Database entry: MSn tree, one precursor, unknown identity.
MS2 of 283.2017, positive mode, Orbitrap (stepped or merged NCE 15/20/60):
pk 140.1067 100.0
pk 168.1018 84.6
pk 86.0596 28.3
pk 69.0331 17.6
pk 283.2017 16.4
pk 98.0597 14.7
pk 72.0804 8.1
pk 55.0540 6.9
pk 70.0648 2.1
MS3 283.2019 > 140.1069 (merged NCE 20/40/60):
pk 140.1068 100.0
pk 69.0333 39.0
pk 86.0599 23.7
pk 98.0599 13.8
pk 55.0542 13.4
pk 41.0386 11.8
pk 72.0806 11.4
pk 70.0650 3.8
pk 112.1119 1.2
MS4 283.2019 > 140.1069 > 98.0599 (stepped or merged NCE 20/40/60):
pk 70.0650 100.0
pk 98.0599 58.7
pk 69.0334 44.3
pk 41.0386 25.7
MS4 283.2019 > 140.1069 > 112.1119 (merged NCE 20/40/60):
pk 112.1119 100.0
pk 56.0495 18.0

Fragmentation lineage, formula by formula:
C15H27N2O3+ -(C7H13NO2)-> C8H14NO+ -(C3H6)-> C5H8NO+
C15H27N2O3+ -(C7H13NO2)-> C8H14NO+ -(CO)-> C7H14N+
1. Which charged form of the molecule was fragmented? [M+H]+
2. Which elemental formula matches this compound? C15H26N2O3
3. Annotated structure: CC(C)C(C(=O)NC1CCC(O)CC1)N1CCCC1=O
